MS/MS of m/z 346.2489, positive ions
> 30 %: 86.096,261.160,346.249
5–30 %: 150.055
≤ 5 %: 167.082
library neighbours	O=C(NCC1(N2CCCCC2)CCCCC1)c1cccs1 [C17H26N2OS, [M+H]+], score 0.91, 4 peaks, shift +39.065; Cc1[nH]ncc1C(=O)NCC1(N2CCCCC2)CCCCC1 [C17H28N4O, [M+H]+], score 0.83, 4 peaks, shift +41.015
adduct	[M+H]+
formula	C20H31N3O2
precursor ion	C20H32N3O2+
fragments	261.160 C15H21N2O2+; 150.055 C8H8NO2+; 86.096 C5H12N+
neutral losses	C5H11N (piperidine) to 261.160
smiles	COc1ccc(CC(=O)NCC2(N3CCCCC3)CCCCC2)nc1
instrument	Orbitrap ID-X
collision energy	NCE 20%
